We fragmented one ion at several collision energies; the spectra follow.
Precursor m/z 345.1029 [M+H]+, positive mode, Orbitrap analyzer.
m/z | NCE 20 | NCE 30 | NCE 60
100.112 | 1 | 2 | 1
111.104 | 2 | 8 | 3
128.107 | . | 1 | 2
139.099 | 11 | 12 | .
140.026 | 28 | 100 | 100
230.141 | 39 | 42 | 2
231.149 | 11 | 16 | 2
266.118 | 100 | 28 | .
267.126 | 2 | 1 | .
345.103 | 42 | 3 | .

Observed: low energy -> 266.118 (C14H19ClN2O+) base peak; high energy -> 140.026 (C7H7ClN+) base peak.
1. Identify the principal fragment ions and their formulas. 266.118 C14H19ClN2O+, 231.149 C14H19N2O+, 230.141 C14H18N2O+, 140.026 C7H7ClN+, 139.099 C8H13NO+
2. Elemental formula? C15H21ClN2O3S
3. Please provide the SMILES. CC1CCN(C(=O)CN(c2ccccc2Cl)S(C)(=O)=O)CC1
